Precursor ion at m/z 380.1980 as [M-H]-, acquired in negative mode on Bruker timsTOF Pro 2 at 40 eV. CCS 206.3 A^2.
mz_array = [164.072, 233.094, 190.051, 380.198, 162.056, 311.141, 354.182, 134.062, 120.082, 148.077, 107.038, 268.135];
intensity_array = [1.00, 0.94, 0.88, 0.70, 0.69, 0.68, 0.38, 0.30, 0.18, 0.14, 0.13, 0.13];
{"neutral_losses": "C2H2 (acetylene) to 354.182", "formula": "C22H27N3O3", "name": "N-{3-[4-(2,3-dimethylphenyl)piperazine-1-carbonyl]-4-hydroxyphenyl}propanamide", "smiles": "CCC(=O)Nc1ccc(O)c(C(=O)N2CCN(c3cccc(C)c3C)CC2)c1"}
